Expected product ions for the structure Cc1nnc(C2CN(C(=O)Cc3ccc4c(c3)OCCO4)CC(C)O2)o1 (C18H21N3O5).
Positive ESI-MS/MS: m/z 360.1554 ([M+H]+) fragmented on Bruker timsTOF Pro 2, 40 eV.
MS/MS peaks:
30-100%: [149.0605 [C9H9O2+]]
5-30%: [184.1088 [C8H14N3O2+] / 100.0762 [C5H10NO+]]
0-5%: [85.0408 [C3H5N2O+] / 123.0449 [C7H7O2+] / 121.0658 [C8H9O+] / 72.0821 [C4H10N+] / 142.0981 [C6H12N3O+] / 86.0611 [C4H8NO+] / 77.0397 [C6H5+]]
Ion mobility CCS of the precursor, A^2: 179.2
